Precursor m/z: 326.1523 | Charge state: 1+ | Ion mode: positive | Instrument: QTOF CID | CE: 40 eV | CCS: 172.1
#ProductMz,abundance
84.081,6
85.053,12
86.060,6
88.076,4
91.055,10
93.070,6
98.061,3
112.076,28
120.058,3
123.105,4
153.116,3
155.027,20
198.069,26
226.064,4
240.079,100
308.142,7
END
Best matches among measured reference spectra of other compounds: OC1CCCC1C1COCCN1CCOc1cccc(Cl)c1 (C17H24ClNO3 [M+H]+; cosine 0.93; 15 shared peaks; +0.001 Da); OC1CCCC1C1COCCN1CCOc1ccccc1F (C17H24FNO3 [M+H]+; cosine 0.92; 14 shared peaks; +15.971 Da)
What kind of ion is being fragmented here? [M+H]+
Which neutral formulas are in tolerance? C13H25FNO5P (-1.3 ppm), C17H24ClNO3 (+1.7 ppm), C13H25F2N3S2 (-2.4 ppm), C15H20F5NO (-4.6 ppm); 38 CHNOPSFCl formulas within 10 ppm
Which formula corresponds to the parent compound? C17H24ClNO3
Assigned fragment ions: 308.142 C17H23ClNO2+, 240.079 C12H15ClNO2+, 198.069 C10H13ClNO+, 155.027 C8H8ClO+, 112.076 C6H10NO+, 91.055 C7H7+, 85.053 C4H7NO+, 84.081 C5H10N+
Present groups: alcohol; tertiary amine; benzene ring; morpholine; aryl chloride
Identify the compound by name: 2-{4-[2-(2-chlorophenoxy)ethyl]morpholin-3-yl}cyclopentan-1-ol
Predicted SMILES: OC1CCCC1C1COCCN1CCOc1ccccc1Cl
